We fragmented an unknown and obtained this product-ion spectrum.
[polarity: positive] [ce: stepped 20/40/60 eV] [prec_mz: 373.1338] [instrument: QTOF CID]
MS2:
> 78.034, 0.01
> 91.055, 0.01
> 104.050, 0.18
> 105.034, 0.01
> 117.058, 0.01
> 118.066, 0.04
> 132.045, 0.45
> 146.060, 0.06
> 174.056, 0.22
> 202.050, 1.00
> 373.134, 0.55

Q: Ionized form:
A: [M+H]+
Q: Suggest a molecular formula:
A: C18H20N4O3S
Q: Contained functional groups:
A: amide, imide, benzene ring
Q: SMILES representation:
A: CCC(CC)c1nnc(NC(=O)c2cccc(N3C(=O)CCC3=O)c2)s1
Q: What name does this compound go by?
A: 3-(2,5-dioxopyrrolidin-1-yl)-N-[5-(pentan-3-yl)-1,3,4-thiadiazol-2-yl]benzamide
